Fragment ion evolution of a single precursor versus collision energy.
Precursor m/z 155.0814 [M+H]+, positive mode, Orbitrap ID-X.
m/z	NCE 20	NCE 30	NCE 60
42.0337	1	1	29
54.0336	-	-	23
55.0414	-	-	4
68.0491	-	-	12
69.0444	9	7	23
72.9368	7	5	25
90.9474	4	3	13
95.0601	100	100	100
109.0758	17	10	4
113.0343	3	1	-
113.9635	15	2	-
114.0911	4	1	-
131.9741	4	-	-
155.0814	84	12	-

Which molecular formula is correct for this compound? C7H10N2O2. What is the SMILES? O=C(O)CCc1cnn(C)c1.
